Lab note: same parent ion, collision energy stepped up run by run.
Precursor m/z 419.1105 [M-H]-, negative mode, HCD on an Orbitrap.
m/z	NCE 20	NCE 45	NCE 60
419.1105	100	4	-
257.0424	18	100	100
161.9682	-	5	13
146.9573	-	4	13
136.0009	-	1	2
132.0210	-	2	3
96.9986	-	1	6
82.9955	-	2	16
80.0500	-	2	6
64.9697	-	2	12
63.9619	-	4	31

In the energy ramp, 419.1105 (C20H23N2O4S2-) starts as the base peak and 257.0424 (C10H13N2O2S2-) ends as it.
1. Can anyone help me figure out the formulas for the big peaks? 257.0424 C10H13N2O2S2-; 161.9682 C4H4NO2S2-; 146.9573 C4H3O2S2-; 82.9955 C4H3S-; 64.9697 HO2S-; 63.9619 O2S-
2. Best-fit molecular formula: C20H24N2O4S2
3. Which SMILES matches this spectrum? CCOc1ccc(CC(=O)N2CC3CC2CC3NS(=O)(=O)c2cccs2)cc1
